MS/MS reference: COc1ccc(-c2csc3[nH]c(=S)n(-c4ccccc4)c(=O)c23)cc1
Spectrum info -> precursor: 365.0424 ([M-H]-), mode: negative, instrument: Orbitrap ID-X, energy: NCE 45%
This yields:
Tall [above 30% of base peak]: m/z 230.981
Medium [5-30%]: m/z 350.019 [C18H10N2O2S2-], 246.005, 290.052, 365.042 [C19H13N2O2S2-], 57.975, 229.043, 109.011
Short [below 5%]: m/z 229.974, 305.075, 215.004, 186.001
